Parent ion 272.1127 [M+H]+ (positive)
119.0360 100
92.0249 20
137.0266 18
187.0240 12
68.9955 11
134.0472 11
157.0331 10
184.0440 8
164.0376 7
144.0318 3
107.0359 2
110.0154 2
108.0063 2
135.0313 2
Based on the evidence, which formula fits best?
C11H12F3N5
Ion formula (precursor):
C11H13F3N5+
Which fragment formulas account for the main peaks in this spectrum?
187.0240 C6H2F3N4+, 184.0440 C6H4F2N5+, 134.0472 C5H4N5+, 119.0360 C5H3N4+, 68.9955 CF3+
Q: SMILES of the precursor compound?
FC(F)(F)c1nc(NC2CCCC2)c2nc[nH]c2n1
Which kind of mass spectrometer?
Bruker timsTOF Pro 2
Energy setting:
60 eV
CCS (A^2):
158.2
